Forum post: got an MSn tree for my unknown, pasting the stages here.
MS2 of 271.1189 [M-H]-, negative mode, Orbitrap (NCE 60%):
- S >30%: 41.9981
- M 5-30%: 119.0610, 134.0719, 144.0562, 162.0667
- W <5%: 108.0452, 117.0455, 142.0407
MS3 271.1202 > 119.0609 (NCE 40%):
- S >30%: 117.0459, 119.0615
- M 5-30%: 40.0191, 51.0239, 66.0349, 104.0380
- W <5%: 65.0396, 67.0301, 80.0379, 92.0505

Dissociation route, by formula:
C14H15N4O2- -(C7H8N2O2)-> C7H7N2-
Formula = C14H16N4O2
Smiles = O=C(NOCc1cccnc1)C1CCCc2cn[nH]c21
